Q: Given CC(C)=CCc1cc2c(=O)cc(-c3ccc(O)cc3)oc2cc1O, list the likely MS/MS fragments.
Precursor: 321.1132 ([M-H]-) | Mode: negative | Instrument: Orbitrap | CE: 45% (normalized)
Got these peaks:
strong (>30%): 266.0573 117.0341
medium (5-30%): 321.1120 265.0491
weak (<5%): 237.0543 203.0710 221.0814 159.0809
